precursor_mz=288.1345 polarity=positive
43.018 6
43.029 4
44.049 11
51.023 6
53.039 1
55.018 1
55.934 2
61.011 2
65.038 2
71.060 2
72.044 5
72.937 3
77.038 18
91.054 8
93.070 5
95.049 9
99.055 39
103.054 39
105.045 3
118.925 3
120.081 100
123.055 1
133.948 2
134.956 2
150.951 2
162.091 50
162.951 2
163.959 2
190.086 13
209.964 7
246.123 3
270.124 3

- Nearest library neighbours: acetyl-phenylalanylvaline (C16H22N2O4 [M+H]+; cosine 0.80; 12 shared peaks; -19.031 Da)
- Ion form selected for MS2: [M+H]+
- Neutral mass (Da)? 287.1270
- State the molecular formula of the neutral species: C15H17N3O3
- Major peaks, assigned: 162.091 C10H12NO+; 120.081 C8H10N+; 99.055 C4H7N2O+
- Key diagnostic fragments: 120.081 = phenylalanine immonium, 91.054 = benzyl/tropylium, 77.038 = phenyl
- Can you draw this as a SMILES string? CC(=O)NC(Cc1ccccc1)C(=O)Nc1cc(C)on1
- Instrument: Orbitrap ID-X, MSn scans merged into one pseudo-MS2
- CE: stepped or merged NCE 15/20/40/60
